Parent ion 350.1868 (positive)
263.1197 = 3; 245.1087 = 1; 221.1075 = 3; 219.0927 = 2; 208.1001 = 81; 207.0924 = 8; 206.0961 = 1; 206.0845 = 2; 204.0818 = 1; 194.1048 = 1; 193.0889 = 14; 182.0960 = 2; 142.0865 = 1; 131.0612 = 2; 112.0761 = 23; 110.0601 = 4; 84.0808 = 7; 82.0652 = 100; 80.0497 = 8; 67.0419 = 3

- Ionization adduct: [M+H]+
- Molecule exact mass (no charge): 349.1790
- From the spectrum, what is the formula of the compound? C21H23N3O2
- Annotate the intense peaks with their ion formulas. 208.1001 C14H12N2+, 193.0889 C14H11N+, 112.0761 C6H10NO+, 82.0652 C5H8N+, 80.0497 C5H6N+
- Signature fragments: 84.0808 = tetrahydropyridinium (piperidine type)
- 2D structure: CON1CCC(C(=O)Nc2c(-c3ccccc3)[nH]c3ccccc23)CC1
- Instrument: Bruker timsTOF Pro 2
- Collision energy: 40 eV
- Collision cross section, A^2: 182.8
